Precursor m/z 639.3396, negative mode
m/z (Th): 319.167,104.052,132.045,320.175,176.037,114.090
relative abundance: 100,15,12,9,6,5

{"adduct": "[2M-H]-", "formula": "C17H24N2O4", "fragments": "319.167 C17H23N2O4-, 176.037 C9H6NO3-, 132.045 C8H6NO-, 104.052 C7H6N-", "smiles": "CCOCC1CCCN(C(=O)NCc2ccc(C(=O)O)cc2)C1", "instrument": "Bruker timsTOF Pro 2", "collision_energy": "40 eV", "ccs": "252.9"}
